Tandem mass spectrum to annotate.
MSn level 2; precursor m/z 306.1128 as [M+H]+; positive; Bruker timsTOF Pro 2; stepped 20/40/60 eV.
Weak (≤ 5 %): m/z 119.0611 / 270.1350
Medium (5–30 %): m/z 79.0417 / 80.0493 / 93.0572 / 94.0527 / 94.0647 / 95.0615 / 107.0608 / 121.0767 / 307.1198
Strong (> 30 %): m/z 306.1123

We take [M+H]+, so the intact neutral weighs 306.1128 - 1.0073 = 305.1055 Da.
How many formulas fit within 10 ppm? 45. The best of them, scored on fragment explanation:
C11H17ClFN5O2 +0.1 ppm, 92%
C12H21ClN3O2P -1.5 ppm, 92%
C14H16ClN5O +3.9 ppm, 92%
Coverage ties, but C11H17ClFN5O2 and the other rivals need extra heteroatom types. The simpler C14H16ClN5O is right (+3.9 ppm; RDBE 9).
Sub-formulas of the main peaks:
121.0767 C7H9N2+, loss of C7H8ClN3O
119.0611 C7H7N2+, loss of C7H10ClN3O
107.0608 C6H7N2+, loss of C8H10ClN3O
95.0615 C5H7N2+, loss of C9H10ClN3O
94.0527 C5H6N2+, loss of C9H11ClN3O
80.0493 C5H6N+, loss of C9H11ClN4O
79.0417 C5H5N+, loss of C9H12ClN4O
Thus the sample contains 4-chloro-5-[3-methyl-4-(pyridin-4-yl)piperazin-1-yl]-2,3-dihydropyridazin-3-one (C14H16ClN5O), drawn as CC1CN(c2cn[nH]c(=O)c2Cl)CCN1c1ccncc1.
Alternative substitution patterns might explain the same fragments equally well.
